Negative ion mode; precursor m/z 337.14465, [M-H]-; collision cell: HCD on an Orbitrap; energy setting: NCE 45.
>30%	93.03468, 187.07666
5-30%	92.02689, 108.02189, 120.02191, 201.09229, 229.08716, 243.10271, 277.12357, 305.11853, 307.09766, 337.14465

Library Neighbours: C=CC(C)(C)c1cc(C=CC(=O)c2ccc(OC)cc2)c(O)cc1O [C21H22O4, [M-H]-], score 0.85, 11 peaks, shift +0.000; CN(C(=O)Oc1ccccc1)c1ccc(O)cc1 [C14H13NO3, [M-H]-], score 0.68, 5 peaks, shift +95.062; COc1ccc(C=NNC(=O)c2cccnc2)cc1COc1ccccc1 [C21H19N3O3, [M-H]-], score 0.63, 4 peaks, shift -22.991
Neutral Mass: 338.1518
Formula: C21H22O4
Fragments: 305.11853 C20H17O3-; 187.07666 C12H11O2-; 93.03468 C6H5O-
Neutral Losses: CH4O (methanol) to 305.11853
Class: Linear 1,3-diarylpropanoids
Np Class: Shikimates and Phenylpropanoids / Flavonoids / Chalcones
Name: Licochalcone E
Smiles: C=C(C)C(C)c1cc(C=CC(=O)c2ccc(O)cc2)c(OC)cc1O
Main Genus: Glycyrrhiza
